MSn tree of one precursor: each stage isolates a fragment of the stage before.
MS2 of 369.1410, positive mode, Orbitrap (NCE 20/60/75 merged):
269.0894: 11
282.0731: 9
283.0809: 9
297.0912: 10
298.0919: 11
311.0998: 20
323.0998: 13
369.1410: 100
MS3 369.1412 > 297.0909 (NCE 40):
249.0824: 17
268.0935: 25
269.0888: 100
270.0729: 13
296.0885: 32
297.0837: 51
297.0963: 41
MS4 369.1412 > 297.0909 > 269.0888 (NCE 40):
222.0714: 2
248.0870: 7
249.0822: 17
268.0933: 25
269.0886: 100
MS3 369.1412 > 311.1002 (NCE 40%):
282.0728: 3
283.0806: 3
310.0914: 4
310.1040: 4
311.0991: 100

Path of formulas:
C21H19F2N2O2+ -(C3H6O)-> C18H13F2N2O+
Adduct	[M+H]+
Formula	C21H18F2N2O2
Smiles	Oc1c(F)cc(-c2cnccc2-c2ccc(N3CCOCC3)cc2)cc1F
